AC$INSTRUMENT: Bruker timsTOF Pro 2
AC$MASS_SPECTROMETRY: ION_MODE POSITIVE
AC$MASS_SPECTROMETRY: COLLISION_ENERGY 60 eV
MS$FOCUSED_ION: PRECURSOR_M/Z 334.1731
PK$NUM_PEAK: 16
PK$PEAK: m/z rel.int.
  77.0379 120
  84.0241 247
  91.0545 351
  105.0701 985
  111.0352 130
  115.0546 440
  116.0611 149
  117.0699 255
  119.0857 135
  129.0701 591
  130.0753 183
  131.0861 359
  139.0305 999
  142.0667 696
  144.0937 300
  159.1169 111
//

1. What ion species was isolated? [M+H]+
2. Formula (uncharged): C18H21F2N3O
3. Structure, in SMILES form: Cc1ccc(C2CC(C)N(C(=O)c3ccnn3CC(F)F)C2)cc1
